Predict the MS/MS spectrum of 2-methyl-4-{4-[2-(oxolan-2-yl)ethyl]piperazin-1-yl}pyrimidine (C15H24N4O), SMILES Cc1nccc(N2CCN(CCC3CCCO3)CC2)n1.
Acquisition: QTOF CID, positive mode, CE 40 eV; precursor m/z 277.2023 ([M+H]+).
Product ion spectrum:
# Peak m/z	RA (%)	annotation
81.071	4.1	C6H9+
84.082	3.0	C5H10N+
93.046	5.3	C5H5N2+
95.061	22.7	C5H7N2+
97.077	2.4	C5H9N2+
99.093	3.3	C5H11N2+
108.069	2.9
109.077	14.9	C6H9N2+
110.074	2.8	C5H8N3+
122.072	6.1	C6H8N3+
123.080	4.2	C8H11O+
135.093	3.1	C8H11N2+
136.088	100.0	C7H10N3+
142.124	6.9	C8H16NO+
150.103	5.8	C8H12N3+
162.103	41.2	C9H12N3+
164.119	2.5	C9H14N3+
183.150	3.7	C10H19N2O+
191.129	5.7	C10H15N4+
277.204	24.0	C15H25N4O+
CCS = 174.4
